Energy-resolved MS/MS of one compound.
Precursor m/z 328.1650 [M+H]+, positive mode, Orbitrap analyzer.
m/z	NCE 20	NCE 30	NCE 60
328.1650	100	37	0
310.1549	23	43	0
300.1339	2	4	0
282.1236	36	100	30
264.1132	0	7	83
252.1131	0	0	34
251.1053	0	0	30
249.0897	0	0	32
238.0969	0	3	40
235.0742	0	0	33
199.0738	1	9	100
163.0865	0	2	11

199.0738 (C11H9N3O+) becomes the base peak at high energy, while 328.1650 (C18H22N3O3+) holds that role at low energy.
Fragments	310.1549 C18H20N3O2+, 282.1236 C16H16N3O2+, 264.1132 C16H14N3O+, 252.1131 C15H14N3O+, 238.0969 C14H12N3O+, 199.0738 C11H9N3O+, 163.0865 C9H11N2O+
Formula	C18H21N3O3
Smiles	C1CC(c2cc(C(=O)Nc3ccccc3OCC)ncn2)CCO1
